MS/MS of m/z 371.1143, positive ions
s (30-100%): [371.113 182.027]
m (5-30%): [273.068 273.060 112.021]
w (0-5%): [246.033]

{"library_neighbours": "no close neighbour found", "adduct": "[M+Na]+", "neutral_mass": "348.1256", "candidate_formulas": "C12H25FO8S (-1.0 ppm), C16H20N4O3S (-1.5 ppm), C15H25Cl2F3O (+4.7 ppm), C13H27ClF2N2S2 (-6.2 ppm); 90 CHNOPSFCl formulas within 10 ppm", "formula": "C16H20N4O3S", "precursor_ion": "C16H20N4NaO3S+", "fragments": "273.068 C14H13N2O2S+, 182.027 C8H8NO2S+, 112.021 C5H6NS+", "smiles": "CCc1nc(C2CCCN2C(=O)c2ccc(CNC(C)=O)s2)no1", "instrument": "Bruker timsTOF Pro 2", "collision_energy": "stepped 20/40/60 eV", "ccs": "187.4"}
